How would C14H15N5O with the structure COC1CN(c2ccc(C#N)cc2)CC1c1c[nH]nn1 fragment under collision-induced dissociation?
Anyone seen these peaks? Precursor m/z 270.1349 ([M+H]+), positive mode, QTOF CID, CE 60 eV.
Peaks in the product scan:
(102.0343 : 999); (80.0501 : 517); (93.0577 : 352); (181.0766 : 343); (116.0499 : 316); (140.0502 : 268); (92.0500 : 256); (89.0391 : 249); (78.0343 : 217); (142.0527 : 193); (127.0545 : 189); (130.0410 : 183); (168.0685 : 181); (129.0450 : 165); (115.0543 : 156); (75.0232 : 150); (67.0425 : 147); (192.0686 : 143); (155.0609 : 130); (107.0608 : 120)
